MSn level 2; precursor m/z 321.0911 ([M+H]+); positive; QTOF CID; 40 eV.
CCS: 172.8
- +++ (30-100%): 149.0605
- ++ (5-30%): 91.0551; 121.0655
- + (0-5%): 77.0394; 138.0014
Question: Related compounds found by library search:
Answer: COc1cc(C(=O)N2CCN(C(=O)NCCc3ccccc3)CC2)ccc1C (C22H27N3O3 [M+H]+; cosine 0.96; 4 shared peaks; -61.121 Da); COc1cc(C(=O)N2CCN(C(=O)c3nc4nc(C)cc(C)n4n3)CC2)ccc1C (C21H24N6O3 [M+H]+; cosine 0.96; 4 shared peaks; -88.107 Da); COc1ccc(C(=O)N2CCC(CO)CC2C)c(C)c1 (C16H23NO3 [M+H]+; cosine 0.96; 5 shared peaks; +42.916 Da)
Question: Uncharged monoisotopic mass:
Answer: 320.0831
Question: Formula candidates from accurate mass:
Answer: C15H22ClFS2 (+0.9 ppm), C9H15F3N2O7 (+2.1 ppm), C15H16N2O4S (+2.3 ppm), C13H18F2N2OS2 (+3.0 ppm); 81 CHNOPSFCl formulas within 10 ppm
Question: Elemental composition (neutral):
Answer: C15H16N2O4S
Question: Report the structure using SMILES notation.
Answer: COc1ccc(C(=O)NCCc2nc(C(=O)O)cs2)c(C)c1
